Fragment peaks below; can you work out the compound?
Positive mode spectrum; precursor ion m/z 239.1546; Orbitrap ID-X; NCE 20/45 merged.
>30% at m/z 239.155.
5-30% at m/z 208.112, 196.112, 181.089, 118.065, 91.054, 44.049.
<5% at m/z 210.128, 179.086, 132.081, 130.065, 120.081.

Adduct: [M+H]+
Formula: C16H18N2
Class: Organoheterocyclic compounds > Tetrahydroisoquinolines > 4-phenyltetrahydroisoquinolines
Name: Nomifensine
Smiles: CN1Cc2c(N)cccc2C(c2ccccc2)C1
